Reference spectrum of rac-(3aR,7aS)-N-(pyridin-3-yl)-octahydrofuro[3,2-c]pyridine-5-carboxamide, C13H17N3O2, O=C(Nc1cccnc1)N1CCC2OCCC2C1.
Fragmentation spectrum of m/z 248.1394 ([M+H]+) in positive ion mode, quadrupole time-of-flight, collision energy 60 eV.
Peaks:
66.034 2 C4H4N+
78.035 16 C5H4N+
79.042 3 C5H5N+
93.046 10 C5H5N2+
94.029 7
121.040 100 C6H5N2O+
CCS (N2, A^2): 162.3
